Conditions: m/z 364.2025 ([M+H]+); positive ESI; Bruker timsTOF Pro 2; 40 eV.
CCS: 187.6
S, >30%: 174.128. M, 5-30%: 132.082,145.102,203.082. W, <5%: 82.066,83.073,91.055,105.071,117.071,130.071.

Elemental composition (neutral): C22H25N3O2
Give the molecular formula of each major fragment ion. 203.082 C11H11N2O2+, 174.128 C12H16N+, 145.102 C11H13+, 132.082 C9H10N+, 91.055 C7H7+
Identify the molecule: 1-ethyl-2-[(3-methyl-3-phenylpyrrolidin-1-yl)methyl]-1H-1,3-benzodiazole-5-carboxylic acid
Compound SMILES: CCn1c(CN2CCC(C)(c3ccccc3)C2)nc2cc(C(=O)O)ccc21
